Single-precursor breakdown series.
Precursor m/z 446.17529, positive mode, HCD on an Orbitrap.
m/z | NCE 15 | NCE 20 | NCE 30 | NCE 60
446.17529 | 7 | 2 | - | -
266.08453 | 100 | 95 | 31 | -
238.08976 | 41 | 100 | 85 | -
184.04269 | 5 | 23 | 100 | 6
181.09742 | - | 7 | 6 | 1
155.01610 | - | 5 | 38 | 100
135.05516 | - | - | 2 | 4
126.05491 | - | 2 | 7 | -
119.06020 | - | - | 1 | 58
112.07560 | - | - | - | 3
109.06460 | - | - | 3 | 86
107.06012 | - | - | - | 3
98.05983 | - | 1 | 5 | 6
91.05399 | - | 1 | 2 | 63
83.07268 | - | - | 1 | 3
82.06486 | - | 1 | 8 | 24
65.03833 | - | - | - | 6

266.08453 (C13H16NO3S+) is most intense at low collision energy but is overtaken by 155.01610 (C7H7O2S+) at high collision energy.
What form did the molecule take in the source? [M+H]+. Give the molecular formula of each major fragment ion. 266.08453 C13H16NO3S+, 238.08976 C12H16NO2S+, 184.04269 C8H10NO2S+, 155.01610 C7H7O2S+, 119.06020 C7H7N2+, 91.05399 C7H7+, 82.06486 C5H8N+. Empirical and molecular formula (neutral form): C22H27N3O5S. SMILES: c1cc(NC(=O)OCC)ccc1NC(=O)C1CCN(S(=O)(=O)c2ccc(C)cc2)CC1.
